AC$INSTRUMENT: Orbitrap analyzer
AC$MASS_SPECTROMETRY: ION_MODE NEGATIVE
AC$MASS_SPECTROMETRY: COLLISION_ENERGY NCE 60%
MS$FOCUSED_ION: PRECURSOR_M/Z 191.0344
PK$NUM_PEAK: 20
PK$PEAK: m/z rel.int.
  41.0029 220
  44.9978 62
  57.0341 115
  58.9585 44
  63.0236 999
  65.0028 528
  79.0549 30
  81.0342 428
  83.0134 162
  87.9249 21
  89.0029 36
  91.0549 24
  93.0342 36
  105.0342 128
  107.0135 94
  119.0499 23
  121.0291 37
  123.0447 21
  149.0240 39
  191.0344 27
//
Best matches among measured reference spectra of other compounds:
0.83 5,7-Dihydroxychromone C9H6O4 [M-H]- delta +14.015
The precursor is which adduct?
[M-H]-
What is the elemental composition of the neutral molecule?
C10H8O4
Identify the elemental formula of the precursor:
C10H7O4-
For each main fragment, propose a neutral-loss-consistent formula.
149.0240 C8H5O3-
Superclass/class:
Benzopyrans / 1-benzopyrans
NPClassifier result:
Polyketides; Chromanes; Chromones
Write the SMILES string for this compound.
Cc1cc(=O)c2c(O)cc(O)cc2o1
Molecule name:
Noreugenin
It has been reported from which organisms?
Schumanniophyton magnificum, Schumanniophyton problematicum, Pancratium maritimum, Pancratium biflorum
